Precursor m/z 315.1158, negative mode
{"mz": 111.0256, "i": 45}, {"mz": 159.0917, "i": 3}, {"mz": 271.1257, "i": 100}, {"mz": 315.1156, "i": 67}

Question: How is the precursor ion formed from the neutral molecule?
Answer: [M-H]-
Question: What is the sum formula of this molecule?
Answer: C17H17FN2O3
Question: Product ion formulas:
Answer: 271.1257 C16H16FN2O-; 111.0256 C6H4FO-
Question: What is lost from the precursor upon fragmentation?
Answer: CO2 (carbon dioxide) to 271.1257
Question: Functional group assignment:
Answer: carboxylic acid; benzene ring; pyridine; piperidine; aryl fluoride
Question: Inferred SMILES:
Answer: O=C(O)c1ccc(N2CCC(Oc3cccc(F)c3)CC2)nc1
Question: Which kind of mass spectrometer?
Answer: Bruker timsTOF Pro 2
Question: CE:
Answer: 20 eV
Question: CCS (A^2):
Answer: 189.6
